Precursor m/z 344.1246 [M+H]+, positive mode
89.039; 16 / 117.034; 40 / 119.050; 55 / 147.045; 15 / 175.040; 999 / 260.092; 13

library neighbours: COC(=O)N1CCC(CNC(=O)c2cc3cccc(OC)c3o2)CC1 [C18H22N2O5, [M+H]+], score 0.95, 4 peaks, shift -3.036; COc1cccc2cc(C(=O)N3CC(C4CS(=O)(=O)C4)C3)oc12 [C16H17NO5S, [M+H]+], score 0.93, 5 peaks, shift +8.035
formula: C17H17N3O5
fragments: 175.040 C10H7O3+, 119.050 C8H7O+, 117.034 C8H5O+
smiles: COc1cccc2cc(C(=O)N3CCOCC3c3nnc(C)o3)oc12
instrument: Bruker timsTOF Pro 2
collision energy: 40 eV
ccs: 178.7
